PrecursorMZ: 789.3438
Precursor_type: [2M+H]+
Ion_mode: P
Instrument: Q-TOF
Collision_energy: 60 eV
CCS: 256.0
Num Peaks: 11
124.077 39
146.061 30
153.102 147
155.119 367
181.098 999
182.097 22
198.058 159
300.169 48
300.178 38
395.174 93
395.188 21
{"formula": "C18H26N4O4S", "precursor_ion": "C36H53N8O8S2+", "fragments": "155.119 C8H15N2O+, 153.102 C8H13N2O+, 124.077 C7H10NO+", "smiles": "N(C)S(=O)(=O)Cc1ccc(CNC(=O)N2CCCC3C(=O)N(C)CC32)cc1"}
